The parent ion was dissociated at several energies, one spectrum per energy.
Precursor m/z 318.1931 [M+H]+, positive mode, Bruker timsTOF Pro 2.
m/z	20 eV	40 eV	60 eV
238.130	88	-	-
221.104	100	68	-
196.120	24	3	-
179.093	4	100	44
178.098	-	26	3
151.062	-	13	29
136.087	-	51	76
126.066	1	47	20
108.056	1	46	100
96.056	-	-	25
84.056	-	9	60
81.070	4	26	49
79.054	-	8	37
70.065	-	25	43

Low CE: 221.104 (C10H13N4O2+) most intense. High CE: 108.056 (C5H6N3+) most intense.
- Assign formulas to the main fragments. 238.130 C10H16N5O2+; 221.104 C10H13N4O2+; 196.120 C8H14N5O+; 179.093 C8H11N4O+; 178.098 C9H12N3O+; 136.087 C7H10N3+; 126.066 C5H8N3O+; 108.056 C5H6N3+
- What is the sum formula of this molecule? C16H23N5O2
- Which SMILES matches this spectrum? CC(=O)Nc1ccn(C2CCN(C(=O)NC3C=CCCC3)C2)n1
